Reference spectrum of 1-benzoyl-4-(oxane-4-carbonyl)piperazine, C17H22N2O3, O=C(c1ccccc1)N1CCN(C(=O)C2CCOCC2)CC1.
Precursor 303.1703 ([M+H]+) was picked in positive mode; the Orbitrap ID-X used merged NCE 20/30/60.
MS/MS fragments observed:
S [>30%] | 105.033,191.118
M [5-30%] | 43.018,57.070,67.054,85.065,95.049,303.170
